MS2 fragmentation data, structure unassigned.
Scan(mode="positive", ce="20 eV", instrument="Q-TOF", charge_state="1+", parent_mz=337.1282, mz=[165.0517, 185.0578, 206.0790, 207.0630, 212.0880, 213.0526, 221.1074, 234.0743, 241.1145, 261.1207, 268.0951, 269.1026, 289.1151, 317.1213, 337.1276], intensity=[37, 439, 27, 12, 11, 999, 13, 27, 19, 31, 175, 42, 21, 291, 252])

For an [M+H]+ ion, the uncharged species has mass 337.1282 - 1.0073 = 336.1209 Da.
Formula: C16H15F3N4O, +3.4 ppm, RDBE 10 (one of 68 candidates at 10 ppm).
Subformula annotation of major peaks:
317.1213 C16H15F2N4O+, loss of hydrogen fluoride (FH)
269.1026 C12H12F3N4+, loss of C4H4O
268.0951 C14H13F3NO+, loss of C2H3N3
213.0526 C11H8F3O+, loss of C5H8N4
185.0578 C10H8F3+, loss of C6H8N4O
Structural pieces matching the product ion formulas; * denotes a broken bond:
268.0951 *C1CN(C(=O)C2(c3cccc(C(F)(F)F)c3)CC2)C1
213.0526 *C(=O)C1(c2cccc(C(F)(F)F)c2)CC1
185.0578 *C1(c2cccc(C(F)(F)F)c2)CC1
On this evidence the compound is 1-(1-{1-[3-(trifluoromethyl)phenyl]cyclopropanecarbonyl}azetidin-3-yl)-1H-1,2,3-triazole (C16H15F3N4O), SMILES O=C(N1CC(n2ccnn2)C1)C1(c2cccc(C(F)(F)F)c2)CC1.
